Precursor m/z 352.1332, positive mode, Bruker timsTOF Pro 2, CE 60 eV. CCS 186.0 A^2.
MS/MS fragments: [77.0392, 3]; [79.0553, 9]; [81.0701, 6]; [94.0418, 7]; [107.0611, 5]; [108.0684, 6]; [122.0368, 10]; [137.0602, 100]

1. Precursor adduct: [M+H]+
2. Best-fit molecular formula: C16H21N3O4S
3. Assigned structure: CCc1cc(C)c(C(=O)N2CCS(=O)(=O)CC2c2cnn(C)c2)o1
